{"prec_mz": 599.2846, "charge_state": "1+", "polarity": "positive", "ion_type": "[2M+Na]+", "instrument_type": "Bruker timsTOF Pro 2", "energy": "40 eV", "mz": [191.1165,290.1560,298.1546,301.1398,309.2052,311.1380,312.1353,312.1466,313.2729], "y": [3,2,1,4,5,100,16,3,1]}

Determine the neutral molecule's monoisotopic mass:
288.1474
What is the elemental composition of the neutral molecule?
C16H20N2O3
Known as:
N-(3-methyl-2-oxo-2,3-dihydro-1,3-benzoxazol-6-yl)cycloheptanecarboxamide
Assigned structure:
Cn1c(=O)oc2cc(NC(=O)C3CCCCCC3)ccc21
